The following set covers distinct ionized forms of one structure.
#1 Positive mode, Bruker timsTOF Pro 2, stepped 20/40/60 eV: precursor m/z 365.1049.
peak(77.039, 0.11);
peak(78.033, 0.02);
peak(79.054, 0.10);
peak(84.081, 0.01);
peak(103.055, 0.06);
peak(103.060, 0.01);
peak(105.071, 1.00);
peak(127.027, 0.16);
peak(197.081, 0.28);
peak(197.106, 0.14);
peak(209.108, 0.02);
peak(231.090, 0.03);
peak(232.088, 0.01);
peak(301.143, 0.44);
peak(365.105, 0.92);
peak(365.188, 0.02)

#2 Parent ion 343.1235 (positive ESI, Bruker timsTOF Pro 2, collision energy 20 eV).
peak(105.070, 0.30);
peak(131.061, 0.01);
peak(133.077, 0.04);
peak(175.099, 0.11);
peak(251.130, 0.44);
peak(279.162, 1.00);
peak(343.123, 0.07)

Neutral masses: 342.1157 from 365.1049 as [M+Na]+, 342.1162 from 343.1235 as [M+H]+.
{"formula": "C17H18N4O2S", "fragments": "from the [M+Na]+ precursor, 197.081 C9H10N4Na+, 105.071 C8H9+, 103.055 C8H7+, 79.054 C6H7+, 77.039 C6H5+", "smiles": "CCn1c(-c2ccccn2)nnc1S(=O)(=O)Cc1ccc(C)cc1"}
